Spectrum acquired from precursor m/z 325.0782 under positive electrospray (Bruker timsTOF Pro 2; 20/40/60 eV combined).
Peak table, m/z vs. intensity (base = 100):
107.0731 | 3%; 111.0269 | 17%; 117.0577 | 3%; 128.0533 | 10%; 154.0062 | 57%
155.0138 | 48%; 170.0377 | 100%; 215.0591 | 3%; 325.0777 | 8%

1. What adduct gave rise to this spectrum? [M+H]+
2. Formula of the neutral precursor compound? C15H17ClN2O2S
3. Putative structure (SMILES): COc1ccc(Cl)cc1NCC(=O)NCCc1cccs1
